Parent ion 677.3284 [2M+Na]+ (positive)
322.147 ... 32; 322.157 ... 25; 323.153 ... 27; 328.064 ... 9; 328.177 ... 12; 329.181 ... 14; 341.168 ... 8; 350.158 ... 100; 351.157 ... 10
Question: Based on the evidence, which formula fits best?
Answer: C17H21N5O2
Question: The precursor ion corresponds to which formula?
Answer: C34H42N10NaO4+
Question: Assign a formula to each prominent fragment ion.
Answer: 350.158 C17H21N5NaO2+
Question: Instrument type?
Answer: Bruker timsTOF Pro 2
Question: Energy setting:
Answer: stepped 20/40/60 eV
Question: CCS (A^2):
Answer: 256.6
